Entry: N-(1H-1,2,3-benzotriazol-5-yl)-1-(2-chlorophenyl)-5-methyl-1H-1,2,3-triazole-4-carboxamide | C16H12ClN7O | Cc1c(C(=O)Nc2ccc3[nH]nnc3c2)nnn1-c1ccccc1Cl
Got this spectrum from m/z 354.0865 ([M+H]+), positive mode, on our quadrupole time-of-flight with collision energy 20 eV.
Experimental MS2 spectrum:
High, above 30% of base peak: 354.0868 [C16H13ClN7O+]; 326.0807; 161.0463 [C7H5N4O+]
Mid, 5-30%: 152.0267; 166.0421; 131.0734; 192.0215; 298.0820; 145.0505 [C7H5N4+]; 194.0397
Low, below 5%: 135.0665 [C6H7N4+]; 262.0968
CCS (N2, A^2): 191.0
